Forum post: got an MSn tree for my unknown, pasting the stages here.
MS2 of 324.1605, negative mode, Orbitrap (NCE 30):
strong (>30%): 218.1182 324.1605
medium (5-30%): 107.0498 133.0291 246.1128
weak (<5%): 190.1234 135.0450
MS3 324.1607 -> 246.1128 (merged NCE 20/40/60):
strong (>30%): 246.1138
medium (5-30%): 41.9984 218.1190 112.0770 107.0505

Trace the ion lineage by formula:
C20H22NO3- -(C6H6)-> C14H16NO3-
ADDUCT	[M-H]-
FORMULA	C20H23NO3
SMILES	O=C(Cc1ccc(O)cc1)N1CCCC1CC(O)c1ccccc1
